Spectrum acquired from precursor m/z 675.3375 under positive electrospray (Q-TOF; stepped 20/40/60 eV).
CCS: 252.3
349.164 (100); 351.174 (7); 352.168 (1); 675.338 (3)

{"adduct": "[2M+Na]+", "neutral_mass": "326.1743", "formula": "C18H22N4O2", "fragments": "349.164 C18H22N4NaO2+"}
